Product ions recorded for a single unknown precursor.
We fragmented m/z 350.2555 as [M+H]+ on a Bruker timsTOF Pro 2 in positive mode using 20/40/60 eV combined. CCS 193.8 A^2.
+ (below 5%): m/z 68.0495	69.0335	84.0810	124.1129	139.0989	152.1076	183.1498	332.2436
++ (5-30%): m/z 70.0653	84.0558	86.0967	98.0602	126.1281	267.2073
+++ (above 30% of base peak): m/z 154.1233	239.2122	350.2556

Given [M+H]+, one obtains M = 350.2555 - 1.0073 = 349.2482 Da.
11 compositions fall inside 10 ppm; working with C18H31N5O2 (+1.3 ppm; RDBE 6).
Can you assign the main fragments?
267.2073 C15H27N2O2+, loss of C3H5N3
239.2122 C14H27N2O+, loss of C4H5N3O
154.1233 C9H16NO+, loss of C9H16N4O
126.1281 C8H16N+, loss of C10H16N4O2
98.0602 C5H8NO+, loss of C13H24N4O
86.0967 C5H12N+, loss of C13H20N4O2; leucine/isoleucine immonium
84.0810 C5H10N+, loss of C13H22N4O2
84.0558 C3H6N3+, loss of C15H26N2O2
70.0653 C4H8N+, loss of C14H24N4O2; pyrrolinium (proline/pyrrolidine immonium)
Likely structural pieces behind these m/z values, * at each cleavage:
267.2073 *C(=O)C(CC(C)C)NC(=O)C1CCN(CC(C)C)C1
239.2122 *C(CC(C)C)NC(=O)C1CCN(CC(C)C)C1
154.1233 *C(=O)C1CCN(CC(C)C)C1
126.1281 *C1CCN(CC(C)C)C1
Spectrum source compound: C(=O)(NC(CC(C)C)C(=O)Nc1cc[nH]n1)C1CCN(CC(C)C)C1, C18H31N5O2.
